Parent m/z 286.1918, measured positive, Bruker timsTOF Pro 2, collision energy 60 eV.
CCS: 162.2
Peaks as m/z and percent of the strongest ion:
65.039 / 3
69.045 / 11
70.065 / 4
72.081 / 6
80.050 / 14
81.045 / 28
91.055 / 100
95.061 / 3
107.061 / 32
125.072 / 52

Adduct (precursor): [M+H]+. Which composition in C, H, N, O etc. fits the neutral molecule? C17H23N3O. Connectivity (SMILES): c1ccc(CCCN2CCOC(Cn3cccn3)C2)cc1. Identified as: 4-(3-phenylpropyl)-2-[(1H-pyrazol-1-yl)methyl]morpholine.
